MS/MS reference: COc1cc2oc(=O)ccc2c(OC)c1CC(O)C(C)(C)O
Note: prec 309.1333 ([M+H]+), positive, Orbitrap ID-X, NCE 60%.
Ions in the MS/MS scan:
205.0495	100	C11H9O4+
235.0601	63	C12H11O5+
219.0651	42	C12H11O4+
191.0702	28	C11H11O3+
177.0546	28	C10H9O3+
193.0494	24	C10H9O4+
175.0389	15	C10H7O3+
207.0652	15	C11H11O4+
206.0575	14	C11H10O4+
161.0596	13	C10H9O2+
220.0732	10	C12H12O4+
